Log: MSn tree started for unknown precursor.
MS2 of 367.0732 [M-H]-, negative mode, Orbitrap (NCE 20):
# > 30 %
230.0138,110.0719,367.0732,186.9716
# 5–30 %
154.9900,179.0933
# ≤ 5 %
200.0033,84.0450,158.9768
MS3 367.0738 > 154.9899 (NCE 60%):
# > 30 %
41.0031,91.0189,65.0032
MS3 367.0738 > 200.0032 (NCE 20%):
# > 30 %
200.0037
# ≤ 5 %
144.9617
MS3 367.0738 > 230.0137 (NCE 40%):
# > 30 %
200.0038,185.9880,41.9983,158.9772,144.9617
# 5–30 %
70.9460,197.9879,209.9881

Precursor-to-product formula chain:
C16H17Cl2N4O2- -(C7H9N3O2)-> C9H8Cl2N-
C16H17Cl2N4O2- -(C6H7N3O)-> C10H10Cl2NO-
FORMULA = C16H18Cl2N4O2
NAME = 2-(3,4-dichlorophenyl)-N-(1,3-dimethyl-1H-pyrazol-5-yl)morpholine-4-carboxamide
SMILES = Cc1cc(NC(=O)N2CCOC(c3ccc(Cl)c(Cl)c3)C2)n(C)n1
